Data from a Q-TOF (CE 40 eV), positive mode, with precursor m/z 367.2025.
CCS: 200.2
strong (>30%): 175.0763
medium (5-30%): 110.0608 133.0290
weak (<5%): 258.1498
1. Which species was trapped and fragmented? [M+H]+
2. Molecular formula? C22H26N2O3
3. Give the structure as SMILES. Cc1cnccc1OC1CCN(C(=O)c2cccc3c2OCC3(C)C)CC1
